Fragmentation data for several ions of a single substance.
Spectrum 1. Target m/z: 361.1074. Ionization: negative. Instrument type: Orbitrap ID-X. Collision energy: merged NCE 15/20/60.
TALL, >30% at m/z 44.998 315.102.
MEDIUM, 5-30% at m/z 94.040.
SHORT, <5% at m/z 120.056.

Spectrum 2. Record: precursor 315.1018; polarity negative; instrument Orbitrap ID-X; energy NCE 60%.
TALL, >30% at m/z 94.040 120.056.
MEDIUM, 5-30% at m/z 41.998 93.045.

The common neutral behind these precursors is 316.1092 from 361.1074 as [M+HCOO]-, 316.1091 from 315.1018 as [M-H]-.
1. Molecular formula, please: C16H17ClN4O
2. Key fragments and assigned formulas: from the [M-H]- precursor, 93.045 C5H5N2-, 41.998 CNO-
3. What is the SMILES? O=C(c1ccccc1Cl)N1CCC(Nc2ccncn2)CC1
